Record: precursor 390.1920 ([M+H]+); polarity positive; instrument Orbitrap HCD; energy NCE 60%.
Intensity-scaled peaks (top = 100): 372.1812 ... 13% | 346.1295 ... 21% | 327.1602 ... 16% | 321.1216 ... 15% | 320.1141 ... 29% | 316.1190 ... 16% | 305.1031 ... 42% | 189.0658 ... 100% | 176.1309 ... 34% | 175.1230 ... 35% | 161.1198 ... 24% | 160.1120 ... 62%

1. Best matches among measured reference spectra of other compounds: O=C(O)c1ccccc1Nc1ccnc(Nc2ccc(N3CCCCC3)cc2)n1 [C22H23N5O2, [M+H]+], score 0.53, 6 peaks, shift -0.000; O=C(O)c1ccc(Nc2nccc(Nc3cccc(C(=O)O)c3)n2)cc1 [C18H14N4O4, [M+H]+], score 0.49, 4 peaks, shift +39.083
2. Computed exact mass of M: 389.1852
3. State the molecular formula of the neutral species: C22H23N5O2
4. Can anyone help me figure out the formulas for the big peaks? 305.1031 C17H13N4O2+; 175.1230 C11H15N2+; 160.1120 C11H14N+
5. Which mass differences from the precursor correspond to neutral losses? C5H11N (piperidine) to 305.1031
6. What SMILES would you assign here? O=C(O)c1cccc(Nc2ccnc(Nc3ccc(N4CCCCC4)cc3)n2)c1
